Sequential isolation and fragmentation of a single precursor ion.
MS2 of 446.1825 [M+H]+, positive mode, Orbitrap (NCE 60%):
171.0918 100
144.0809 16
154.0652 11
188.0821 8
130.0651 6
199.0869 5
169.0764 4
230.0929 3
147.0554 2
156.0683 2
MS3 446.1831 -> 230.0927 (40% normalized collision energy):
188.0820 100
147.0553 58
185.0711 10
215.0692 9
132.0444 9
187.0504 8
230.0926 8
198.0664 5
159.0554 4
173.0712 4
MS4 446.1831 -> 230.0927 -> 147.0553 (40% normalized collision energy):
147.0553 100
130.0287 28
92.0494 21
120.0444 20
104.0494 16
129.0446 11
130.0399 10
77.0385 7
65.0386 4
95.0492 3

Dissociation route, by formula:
C24H24N5O4+ -(C12H12N2O2)-> C12H12N3O2+ -(C4H5NO)-> C8H7N2O+
FORMULA: C24H23N5O4
NP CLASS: Alkaloids > Anthranilic acid alkaloids
SMILES: CC1NC2N(C1=O)c1ccccc1C2(O)CC1C(=O)NC(C)c2nc3ccccc3c(=O)n21
NAME: Fumiquinazoline a
